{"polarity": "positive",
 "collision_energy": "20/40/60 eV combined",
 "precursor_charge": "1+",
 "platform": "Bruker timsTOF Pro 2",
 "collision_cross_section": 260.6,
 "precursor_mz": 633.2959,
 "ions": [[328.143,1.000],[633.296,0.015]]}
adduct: [2M+Na]+
formula: C19H19N3O
